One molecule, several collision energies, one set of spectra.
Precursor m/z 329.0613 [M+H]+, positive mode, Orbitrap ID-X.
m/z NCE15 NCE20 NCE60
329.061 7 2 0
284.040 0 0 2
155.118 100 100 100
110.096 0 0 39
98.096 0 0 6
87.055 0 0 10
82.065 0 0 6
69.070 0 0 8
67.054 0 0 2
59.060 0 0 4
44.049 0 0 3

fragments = 155.118 C8H15N2O+; 110.096 C7H12N+
formula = C12H17BrN4O2
smiles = C1CN(CC(N)=O)CCC1COc1ncc(Br)cn1
